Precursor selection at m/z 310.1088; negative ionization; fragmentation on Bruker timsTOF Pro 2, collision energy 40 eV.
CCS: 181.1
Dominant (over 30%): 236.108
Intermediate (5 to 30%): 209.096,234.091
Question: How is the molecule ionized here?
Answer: [M-H]-
Question: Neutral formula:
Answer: C18H17NO4
Question: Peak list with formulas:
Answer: 236.108 C16H14NO-, 234.091 C16H12NO-, 209.096 C15H13O-
Question: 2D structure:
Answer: c1cc2c(c(-c3cncc(C4OCCC4C(=O)O)c3)c1)OCC2
Question: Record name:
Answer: rac-(2R,3R)-2-[5-(2,3-dihydro-1-benzofuran-7-yl)pyridin-3-yl]oxolane-3-carboxylic acid
